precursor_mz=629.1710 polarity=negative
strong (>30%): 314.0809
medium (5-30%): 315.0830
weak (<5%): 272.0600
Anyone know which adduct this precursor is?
[2M-H]-
Give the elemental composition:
C15H14ClN5O
Major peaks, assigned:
314.0809 C15H13ClN5O-, 272.0600 C14H11ClN3O-
Rings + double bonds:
11
SMILES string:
N#Cc1ccc(Cl)cc1N1CCC(c2cc(O)nc(N)n2)C1
Instrument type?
Bruker timsTOF Pro 2
Which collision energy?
40 eV
Collision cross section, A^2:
273.2
